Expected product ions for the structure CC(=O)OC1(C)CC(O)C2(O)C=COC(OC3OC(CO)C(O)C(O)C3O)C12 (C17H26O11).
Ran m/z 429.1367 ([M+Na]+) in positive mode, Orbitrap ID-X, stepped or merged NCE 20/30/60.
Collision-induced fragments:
mz,intensity,formula
149.0596,67,C9H9O2+
185.0422,66,C6H10NaO5+
189.0519,89,C9H10NaO3+
203.0525,486,C6H12NaO6+
351.1050,728,C15H20NaO8+
369.1157,999,C15H22NaO9+
429.1373,732,C17H26NaO11+
